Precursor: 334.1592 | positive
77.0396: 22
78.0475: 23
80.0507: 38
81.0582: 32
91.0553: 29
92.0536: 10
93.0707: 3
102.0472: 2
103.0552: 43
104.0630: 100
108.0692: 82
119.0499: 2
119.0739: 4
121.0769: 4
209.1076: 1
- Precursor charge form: [M+H]+
- Formulas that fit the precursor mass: C10H23N9S2 (+0.4 ppm), C17H23N3O2S (+2.5 ppm), C10H26ClFN5O2P (+6.8 ppm), C12H21F2N7S (-8.4 ppm); 48 CHNOPSFCl formulas within 10 ppm
- What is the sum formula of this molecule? C17H23N3O2S
- Can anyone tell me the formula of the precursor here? C17H24N3O2S+
- Structure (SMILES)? Cc1ccnc(NCc2ccc(CS(=O)(=O)NC(C)C)cc2)c1
- Molecule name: 1-(4-{[(4-methylpyridin-2-yl)amino]methyl}phenyl)-N-(propan-2-yl)methanesulfonamide
- Which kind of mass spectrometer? Bruker timsTOF Pro 2
- Energy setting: 60 eV
- CCS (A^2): 178.6
